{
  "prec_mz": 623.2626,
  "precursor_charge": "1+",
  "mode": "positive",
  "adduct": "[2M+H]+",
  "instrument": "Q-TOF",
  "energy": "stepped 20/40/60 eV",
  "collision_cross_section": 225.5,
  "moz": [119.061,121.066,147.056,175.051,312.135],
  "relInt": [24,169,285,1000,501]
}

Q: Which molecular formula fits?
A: C17H17N3O3
Q: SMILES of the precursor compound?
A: COc1cccc(CNC(=O)Cn2ccc(C)c(C#N)c2=O)c1
